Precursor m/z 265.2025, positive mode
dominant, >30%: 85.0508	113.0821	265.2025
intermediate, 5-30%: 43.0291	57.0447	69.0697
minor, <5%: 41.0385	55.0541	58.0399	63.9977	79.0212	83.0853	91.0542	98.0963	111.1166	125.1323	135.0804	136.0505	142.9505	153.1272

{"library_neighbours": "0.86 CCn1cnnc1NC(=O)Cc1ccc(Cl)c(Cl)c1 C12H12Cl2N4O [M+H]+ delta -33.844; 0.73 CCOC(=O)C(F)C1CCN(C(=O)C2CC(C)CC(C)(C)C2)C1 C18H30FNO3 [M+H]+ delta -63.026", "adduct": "[M+H]+", "formula": "C14H24N4O", "precursor_ion": "C14H25N4O+", "fragments": "113.0821 C4H9N4+; 85.0508 C2H5N4+; 69.0697 C5H9+", "smiles": "CCn1cnnc1NC(=O)CC1CCCCC1(C)C", "instrument": "Orbitrap ID-X, MSn scans merged into one pseudo-MS2", "collision_energy": "merged NCE 20/30/40/60"}
